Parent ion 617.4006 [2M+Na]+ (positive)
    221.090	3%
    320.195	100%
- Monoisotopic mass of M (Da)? 297.2052
- Candidate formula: C15H27N3O3
- Deduced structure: N(C(=O)NCC(=O)N1CCOC(C)(C)C1)C1CCCCC1
- Instrument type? Bruker timsTOF Pro 2
- CE: 20/40/60 eV combined
- CCS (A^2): 257.3
